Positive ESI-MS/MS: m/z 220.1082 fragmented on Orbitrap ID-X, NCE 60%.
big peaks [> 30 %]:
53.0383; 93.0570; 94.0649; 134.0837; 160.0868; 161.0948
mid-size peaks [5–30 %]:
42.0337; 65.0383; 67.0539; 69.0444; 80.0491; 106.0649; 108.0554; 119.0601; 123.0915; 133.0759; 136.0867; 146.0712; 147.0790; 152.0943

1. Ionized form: [M+H]+
2. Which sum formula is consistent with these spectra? C11H13N3O2
3. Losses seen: C2H4O2 (acetic acid) to 160.0868
4. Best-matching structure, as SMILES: Cc1nc2ccnn2c(C)c1CCC(=O)O
